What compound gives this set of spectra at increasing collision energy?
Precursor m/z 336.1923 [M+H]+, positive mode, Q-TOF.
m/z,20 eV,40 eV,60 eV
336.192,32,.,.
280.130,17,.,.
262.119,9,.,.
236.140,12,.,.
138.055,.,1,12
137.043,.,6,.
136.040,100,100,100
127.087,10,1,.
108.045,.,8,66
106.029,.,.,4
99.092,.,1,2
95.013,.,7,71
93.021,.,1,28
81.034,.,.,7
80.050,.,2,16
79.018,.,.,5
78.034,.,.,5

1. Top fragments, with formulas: 280.130 C13H18N3O4+; 236.140 C12H18N3O2+; 138.055 C7H8NO2+; 136.040 C7H6NO2+; 108.045 C6H6NO+; 95.013 C5H3O2+; 93.021 C5H3NO+; 80.050 C5H6N+
2. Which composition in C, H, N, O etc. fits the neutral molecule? C17H25N3O4
3. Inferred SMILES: COc1ccc(C(=O)N2CCCN(C(=O)OCC(C)C)CC2)cn1
